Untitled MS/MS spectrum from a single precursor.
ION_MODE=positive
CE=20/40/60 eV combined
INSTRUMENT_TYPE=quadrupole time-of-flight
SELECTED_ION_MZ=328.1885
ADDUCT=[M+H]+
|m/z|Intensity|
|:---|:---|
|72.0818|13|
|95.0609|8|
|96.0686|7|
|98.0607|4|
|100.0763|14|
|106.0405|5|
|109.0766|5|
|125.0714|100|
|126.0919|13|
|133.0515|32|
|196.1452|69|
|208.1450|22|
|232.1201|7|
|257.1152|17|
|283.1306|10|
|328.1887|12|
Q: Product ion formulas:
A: 196.1452 C10H18N3O+, 133.0515 C6H5N4+, 125.0714 C6H9N2O+
Q: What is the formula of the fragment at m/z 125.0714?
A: C6H9N2O+
Q: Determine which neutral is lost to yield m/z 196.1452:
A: C6H4N4
Q: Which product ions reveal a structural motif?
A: 100.0763 = methylene-morpholinium
Q: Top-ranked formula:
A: C16H21N7O
Q: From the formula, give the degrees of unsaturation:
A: 10
Q: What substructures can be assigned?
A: tertiary amine; aniline nitrogen; nitrile; morpholine; pyrazole; pyrimidine
Q: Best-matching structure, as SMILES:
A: CCN1CCOC(CNc2nccc(C#N)n2)C1c1ccnn1C
Q: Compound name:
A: 2-({[(2S,3S)-4-ethyl-3-(1-methyl-1H-pyrazol-5-yl)morpholin-2-yl]methyl}amino)pyrimidine-4-carbonitrile
